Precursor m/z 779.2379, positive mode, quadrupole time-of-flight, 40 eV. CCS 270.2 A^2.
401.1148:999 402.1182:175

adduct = [2M+Na]+
formula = C18H22N2O5S
